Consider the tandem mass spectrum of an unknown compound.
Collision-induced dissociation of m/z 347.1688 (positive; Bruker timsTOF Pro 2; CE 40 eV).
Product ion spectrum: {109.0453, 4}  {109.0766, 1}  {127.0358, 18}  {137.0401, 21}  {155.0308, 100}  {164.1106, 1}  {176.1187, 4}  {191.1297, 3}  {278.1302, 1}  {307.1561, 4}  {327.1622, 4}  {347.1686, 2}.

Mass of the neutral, [M+H]+ basis: 347.1688 - 1.0073 = 346.1615 Da
Accurate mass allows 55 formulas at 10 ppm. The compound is C18H20F2N4O (+2.9 ppm, 10 rings plus double bonds).
Explained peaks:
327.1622 C18H20FN4O+, loss of hydrogen fluoride (FH)
155.0308 C8H5F2O+, loss of C10H16N4
137.0401 C8H6FO+, loss of C10H15FN4
127.0358 C7H5F2+, loss of C11H16N4O
109.0453 C7H6F+, loss of C11H15FN4O
Cleavage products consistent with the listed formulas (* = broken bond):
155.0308 *C(=O)c1cccc(C(F)F)c1
127.0358 *c1cccc(C(F)F)c1
The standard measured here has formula C18H20F2N4O and structure O=C(c1cccc(C(F)F)c1)N1CCCC(c2n[nH]c(C3CC3)n2)C1.
